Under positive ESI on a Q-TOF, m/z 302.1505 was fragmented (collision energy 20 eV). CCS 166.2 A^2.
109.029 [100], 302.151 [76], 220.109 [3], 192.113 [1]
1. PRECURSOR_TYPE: [M+H]+
2. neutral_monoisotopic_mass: 301.1426
3. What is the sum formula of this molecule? C16H19N3O3
4. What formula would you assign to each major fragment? 109.029 C6H5O2+
5. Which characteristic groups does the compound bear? amide, pyrrolidine, furan
6. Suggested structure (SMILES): Cc1noc(C23CCCC2CN(C(=O)c2cocc2C)C3)n1
